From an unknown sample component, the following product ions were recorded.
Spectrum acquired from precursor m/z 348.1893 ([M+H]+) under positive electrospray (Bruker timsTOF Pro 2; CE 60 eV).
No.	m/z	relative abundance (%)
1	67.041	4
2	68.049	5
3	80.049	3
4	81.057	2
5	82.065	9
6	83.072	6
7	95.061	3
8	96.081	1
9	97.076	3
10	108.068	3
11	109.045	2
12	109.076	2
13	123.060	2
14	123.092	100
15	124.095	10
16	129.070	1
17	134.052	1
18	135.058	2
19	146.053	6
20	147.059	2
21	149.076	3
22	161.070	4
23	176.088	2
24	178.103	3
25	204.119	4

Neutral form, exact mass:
347.1809
Elemental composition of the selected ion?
C19H24F2N3O+
Fragment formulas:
123.092 C7H11N2+, 83.072 C5H9N+, 82.065 C5H8N+, 68.049 C4H6N+, 67.041 C4H5N+
What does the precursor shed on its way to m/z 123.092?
C12H13F2NO
Which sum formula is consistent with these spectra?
C19H23F2N3O
Degrees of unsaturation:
9
functional_groups:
amide, benzene ring, pyrrolidine, pyrazole, aryl fluoride
2D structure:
Cc1cc(F)cc(C2(F)CCN(C(=O)C(C)c3c(C)n[nH]c3C)C2)c1
